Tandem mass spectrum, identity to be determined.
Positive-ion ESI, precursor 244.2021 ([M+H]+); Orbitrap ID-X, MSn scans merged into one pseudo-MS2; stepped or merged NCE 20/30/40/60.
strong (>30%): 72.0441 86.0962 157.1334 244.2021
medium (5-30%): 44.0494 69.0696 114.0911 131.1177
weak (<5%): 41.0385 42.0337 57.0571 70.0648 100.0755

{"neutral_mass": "243.1947", "precursor_ion": "C12H26N3O2+", "fragments": "157.1334 C8H17N2O+; 131.1177 C6H15N2O+; 114.0911 C6H12NO+; 86.0962 C5H12N+; 72.0441 C3H6NO+; 69.0696 C5H9+; 44.0494 C2H6N+", "neutral_losses": "C4H9NO (morpholine) to 157.1334", "diagnostic_ions": "86.0962 = leucine/isoleucine immonium", "formula": "C12H25N3O2", "rdbe": "2", "groups": "amide, primary amine, tertiary amine, morpholine", "smiles": "CCC(C)C(N)C(=O)NCCN1CCOCC1"}
